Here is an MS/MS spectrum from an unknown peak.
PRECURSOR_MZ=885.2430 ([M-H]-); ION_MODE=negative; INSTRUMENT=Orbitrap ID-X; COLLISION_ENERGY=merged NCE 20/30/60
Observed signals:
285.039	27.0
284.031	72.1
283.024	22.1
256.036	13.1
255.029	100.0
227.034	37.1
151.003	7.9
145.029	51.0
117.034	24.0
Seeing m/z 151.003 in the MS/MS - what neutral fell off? C35H42O17. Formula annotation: C42H46O21. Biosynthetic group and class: Shikimates and Phenylpropanoids; Flavonoids; Flavonols. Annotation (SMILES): CC1OC(OCC2OC(Oc3c(-c4ccc(O)cc4)oc4cc(OC5OC(C)C(O)C(O)C5O)cc(O)c4c3=O)C(O)C(O)C2OC(=O)C=Cc2ccc(O)cc2)C(O)C(O)C1O. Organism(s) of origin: Eustoma exaltatum.
